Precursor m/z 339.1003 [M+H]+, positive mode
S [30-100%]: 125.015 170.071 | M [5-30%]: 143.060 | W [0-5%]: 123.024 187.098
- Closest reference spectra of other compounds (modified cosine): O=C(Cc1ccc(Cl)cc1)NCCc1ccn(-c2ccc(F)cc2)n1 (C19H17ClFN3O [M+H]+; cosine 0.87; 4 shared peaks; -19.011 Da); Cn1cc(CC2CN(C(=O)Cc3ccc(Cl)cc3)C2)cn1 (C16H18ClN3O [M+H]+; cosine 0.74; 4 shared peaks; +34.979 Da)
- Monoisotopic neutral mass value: 338.0934
- Determine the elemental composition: C18H15ClN4O
- Can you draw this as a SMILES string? O=C(Cc1ccc(Cl)cc1)NCc1nccnc1-c1cccnc1
- Instrument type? Orbitrap ID-X
- CE: NCE 60%
